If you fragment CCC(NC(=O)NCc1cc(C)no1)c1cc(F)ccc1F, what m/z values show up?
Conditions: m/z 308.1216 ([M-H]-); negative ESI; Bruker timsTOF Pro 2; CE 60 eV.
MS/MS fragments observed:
- Large (over 30%): 93.015
- Medium (5 to 30%): 93.017; 96.010; 113.021; 113.025; 167.018
